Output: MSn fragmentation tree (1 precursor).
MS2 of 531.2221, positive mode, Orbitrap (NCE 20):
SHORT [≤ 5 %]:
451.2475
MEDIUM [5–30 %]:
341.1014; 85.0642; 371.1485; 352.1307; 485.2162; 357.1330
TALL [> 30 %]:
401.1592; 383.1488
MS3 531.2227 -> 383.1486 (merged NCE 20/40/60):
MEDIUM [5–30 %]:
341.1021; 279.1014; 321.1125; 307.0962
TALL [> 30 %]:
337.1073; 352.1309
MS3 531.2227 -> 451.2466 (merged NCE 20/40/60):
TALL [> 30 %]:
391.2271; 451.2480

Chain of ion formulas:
C28H35O10+ -(C6H12O4)-> C22H23O6+
{"adduct": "[M+H]+", "formula": "C28H34O10", "np_class": "Shikimates and Phenylpropanoids > Lignans", "smiles": "c1c(OC)c(OC)c(OC)c2c1C1OC(=O)C(C)(O)C(C)COc3c4c(cc(c3-2)CC(C)C1(C)O)OCO4", "name": "Gomisin D", "reported_from": "Schisandra chinensis, Schisandra neglecta"}
